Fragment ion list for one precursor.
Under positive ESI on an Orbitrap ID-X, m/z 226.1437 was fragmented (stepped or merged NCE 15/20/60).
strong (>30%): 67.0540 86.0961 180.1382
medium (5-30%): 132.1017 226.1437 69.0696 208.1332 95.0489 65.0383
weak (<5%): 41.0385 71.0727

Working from [M+H]+: M = 226.1437 - 1.0073 = 225.1364 Da.
Candidate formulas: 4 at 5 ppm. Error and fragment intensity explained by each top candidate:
C12H19NO3 -0.3 ppm, 100%
C10H21F2NS +0.7 ppm, 33%
C6H20N5O2P +4.3 ppm, 41%
Of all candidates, C12H19NO3 explains the product ions best (-0.3 ppm, RDBE 4).
Peak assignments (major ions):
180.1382 C11H18NO+, loss of formic acid (or H2O + CO) (CH2O2)
132.1017 C6H14NO2+, loss of C6H6O
86.0961 C5H12N+, loss of C7H8O3
69.0696 C5H9+, loss of C7H11NO3
67.0540 C5H7+, loss of C7H13NO3
Fragment-to-structure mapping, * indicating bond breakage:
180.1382 *C(NC(=O)C1CC=CC1)C(C)(C)C
132.1017 *NC(C(=O)O)C(C)(C)C
86.0961 *NC(*)C(C)(C)C
69.0696 *C1CC=CC1
Spectrum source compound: CC(C)(C)C(NC(=O)C1CC=CC1)C(=O)O, C12H19NO3.
